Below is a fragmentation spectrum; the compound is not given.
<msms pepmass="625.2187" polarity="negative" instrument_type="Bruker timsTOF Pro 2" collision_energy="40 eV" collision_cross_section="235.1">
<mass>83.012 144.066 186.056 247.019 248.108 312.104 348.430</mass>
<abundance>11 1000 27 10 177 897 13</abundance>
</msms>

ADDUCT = [2M-H]-
FORMULA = C15H17F2NO4
SMILES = O=C(O)CC1COCCN1C(=O)CCc1cccc(F)c1F
